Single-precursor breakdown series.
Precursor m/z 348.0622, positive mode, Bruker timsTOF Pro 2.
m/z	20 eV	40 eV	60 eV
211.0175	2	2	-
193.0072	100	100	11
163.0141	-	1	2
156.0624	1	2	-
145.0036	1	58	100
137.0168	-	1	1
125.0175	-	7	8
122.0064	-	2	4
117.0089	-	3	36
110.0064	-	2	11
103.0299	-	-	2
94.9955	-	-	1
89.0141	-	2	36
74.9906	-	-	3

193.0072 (C8H5N2O2S+) rules the low-energy spectrum, and 145.0036 (C7HN2O2+) rules the high-energy one.
1. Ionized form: [M+H]+
2. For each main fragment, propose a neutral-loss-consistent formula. 193.0072 C8H5N2O2S+; 145.0036 C7HN2O2+; 117.0089 C6HN2O+; 110.0064 C5H4NS+
3. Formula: C16H11F2N3O2S
4. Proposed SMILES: CSc1[nH]c(=O)c(C(=O)N2CCc3c(F)cc(F)cc32)cc1C#N
